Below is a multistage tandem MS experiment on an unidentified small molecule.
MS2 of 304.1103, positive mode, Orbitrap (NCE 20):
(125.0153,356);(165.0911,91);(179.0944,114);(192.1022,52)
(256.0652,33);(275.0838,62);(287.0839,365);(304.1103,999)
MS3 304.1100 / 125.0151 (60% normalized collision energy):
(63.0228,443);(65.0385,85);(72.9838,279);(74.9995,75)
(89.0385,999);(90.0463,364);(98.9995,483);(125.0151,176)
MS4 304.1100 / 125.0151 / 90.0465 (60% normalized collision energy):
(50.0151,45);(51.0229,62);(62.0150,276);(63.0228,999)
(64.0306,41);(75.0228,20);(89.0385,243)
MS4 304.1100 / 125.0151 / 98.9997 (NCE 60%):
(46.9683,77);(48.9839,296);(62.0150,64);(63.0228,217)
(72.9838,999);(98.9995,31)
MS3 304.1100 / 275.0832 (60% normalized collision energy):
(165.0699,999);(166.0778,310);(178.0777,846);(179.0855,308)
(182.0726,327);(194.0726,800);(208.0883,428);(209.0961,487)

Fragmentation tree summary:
C17H19ClNO2+, minus C10H13NO2 gives C7H6Cl+, minus Cl gives C7H6+
C17H19ClNO2+, minus C10H13NO2 gives C7H6Cl+, minus C2H2 gives C5H4Cl+
C17H19ClNO2+, minus CH3N gives C16H16ClO2+
Question: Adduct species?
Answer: [M+H]+
Question: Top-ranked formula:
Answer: C17H18ClNO2
Question: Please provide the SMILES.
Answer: COc1cc2c(cc1OC)C(c1ccc(Cl)cc1)NCC2
